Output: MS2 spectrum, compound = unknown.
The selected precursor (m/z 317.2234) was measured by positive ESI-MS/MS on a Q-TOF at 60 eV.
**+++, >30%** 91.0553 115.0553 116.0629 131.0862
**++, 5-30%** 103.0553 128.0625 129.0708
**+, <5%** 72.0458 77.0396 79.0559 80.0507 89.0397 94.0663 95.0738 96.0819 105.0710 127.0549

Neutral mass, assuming [M+H]+: 317.2234 - 1.0073 = 316.2161 Da.
Exam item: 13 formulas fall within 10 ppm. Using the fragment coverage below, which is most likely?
C19H28N2O2 +3.3 ppm, 100%
C14H26F2N6 -8.2 ppm, 57%
C24H28 -9.4 ppm, 97%
Note: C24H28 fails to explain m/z 96.0819, but C19H28N2O2 accounts for it as C6H10N+.
C19H28N2O2 is favoured by the fragmentation data (+3.3 ppm; RDBE 7).
So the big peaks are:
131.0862 C10H11+, loss of C9H18N2O2
129.0708 C10H9+, loss of C9H20N2O2
116.0629 C9H8+, loss of C10H21N2O2
115.0553 C9H7+, loss of C10H22N2O2
91.0553 C7H7+, loss of C12H22N2O2; benzyl/tropylium
Pretty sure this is CN(C)C(=O)CC1(O)CCCN(Cc2cccc(C3CC3)c2)C1 - formula checks out as C19H28N2O2.
